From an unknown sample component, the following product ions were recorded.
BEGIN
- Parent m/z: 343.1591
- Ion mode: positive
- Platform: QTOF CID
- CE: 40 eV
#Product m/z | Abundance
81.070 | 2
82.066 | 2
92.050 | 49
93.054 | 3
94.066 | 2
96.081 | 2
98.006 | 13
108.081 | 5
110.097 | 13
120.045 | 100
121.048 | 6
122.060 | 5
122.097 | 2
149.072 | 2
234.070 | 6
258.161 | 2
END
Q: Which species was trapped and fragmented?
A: [M+H]+
Q: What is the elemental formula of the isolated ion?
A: C18H23N4OS+
Q: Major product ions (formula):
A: 120.045 C7H6NO+, 98.006 C4H4NS+, 92.050 C6H6N+
Q: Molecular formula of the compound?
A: C18H22N4OS
Q: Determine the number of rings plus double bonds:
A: 10
Q: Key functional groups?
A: amide; secondary amine; pyridine; piperidine; thiazole
Q: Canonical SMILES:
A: Cc1cncc(C(=O)N(Cc2nccs2)C2CC23CCNCC3)c1
Q: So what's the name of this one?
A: N-{6-azaspiro[2.5]octan-1-yl}-5-methyl-N-[(1,3-thiazol-2-yl)methyl]pyridine-3-carboxamide
